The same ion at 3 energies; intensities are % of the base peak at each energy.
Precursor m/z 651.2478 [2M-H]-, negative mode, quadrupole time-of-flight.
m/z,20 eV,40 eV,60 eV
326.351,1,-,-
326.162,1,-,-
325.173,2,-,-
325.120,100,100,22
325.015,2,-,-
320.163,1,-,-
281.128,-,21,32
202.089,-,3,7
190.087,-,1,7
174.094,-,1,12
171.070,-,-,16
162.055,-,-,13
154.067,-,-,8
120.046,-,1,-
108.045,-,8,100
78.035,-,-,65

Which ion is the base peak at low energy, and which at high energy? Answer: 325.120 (C18H17N2O4-) and 108.045 (C6H6NO-), respectively.
{"fragments": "325.120 C18H17N2O4-; 281.128 C17H17N2O2-; 174.094 C11H12NO-; 162.055 C9H8NO2-; 108.045 C6H6NO-; 78.035 C5H4N-", "formula": "C18H18N2O4", "smiles": "O=C(O)c1ccc(C(=O)N2CCC(OCc3ccncc3)C2)cc1", "name": "4-{3-[(pyridin-4-yl)methoxy]pyrrolidine-1-carbonyl}benzoic acid"}
